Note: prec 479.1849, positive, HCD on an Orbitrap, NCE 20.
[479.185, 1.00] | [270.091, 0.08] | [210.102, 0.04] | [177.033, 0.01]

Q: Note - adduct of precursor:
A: [M+H]+
Q: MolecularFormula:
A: C24H26N6O3S
Q: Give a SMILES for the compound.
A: CCn1cnc(S(=O)(=O)N2CCCC(C(=O)Nc3ccc(-c4nc5ccccc5[nH]4)cc3)C2)c1
Q: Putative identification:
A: N-[4-(1H-1,3-BENZODIAZOL-2-YL)PHENYL]-1-[(1-ETHYL-1H-IMIDAZOL-4-YL)SULFONYL]PIPERIDINE-3-CARBOXAMIDE
